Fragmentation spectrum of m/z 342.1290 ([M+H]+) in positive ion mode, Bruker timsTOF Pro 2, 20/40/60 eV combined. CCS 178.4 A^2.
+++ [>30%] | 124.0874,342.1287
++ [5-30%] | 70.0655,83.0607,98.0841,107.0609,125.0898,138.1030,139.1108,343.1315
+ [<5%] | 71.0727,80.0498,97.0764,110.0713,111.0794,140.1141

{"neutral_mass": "341.1209", "precursor_ion": "C15H21FN3O3S+", "fragments": "138.1030 C7H12N3+, 124.0874 C6H10N3+, 107.0609 C6H7N2+, 97.0764 C5H9N2+", "formula": "C15H20FN3O3S", "rdbe": "7", "groups": "methoxy; aniline nitrogen; sulfonamide; benzene ring; pyrazole; aryl fluoride", "smiles": "c1cc(OC)c(F)c(C)c1S(=O)(=O)Nc1c(C)nn(CC)c1C"}
